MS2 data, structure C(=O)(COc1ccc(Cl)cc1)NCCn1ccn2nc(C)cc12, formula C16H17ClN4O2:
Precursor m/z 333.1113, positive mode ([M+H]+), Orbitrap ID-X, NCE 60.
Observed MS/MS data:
44.049 100 C2H6N+
81.044 104
82.052 78
85.052 999
95.060 749
122.071 530 C6H8N3+
141.010 245 C7H6ClO+
146.071 59 C8H8N3+
147.079 102 C8H9N3+
148.087 61 C8H10N3+
163.098 78 C8H11N4+
164.105 96 C8H12N4+
